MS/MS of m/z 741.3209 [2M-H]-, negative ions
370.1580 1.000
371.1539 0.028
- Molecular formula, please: C20H22FN3O3
- Instrument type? Bruker timsTOF Pro 2
- Which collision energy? 20/40/60 eV combined
- Collision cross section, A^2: 268.5
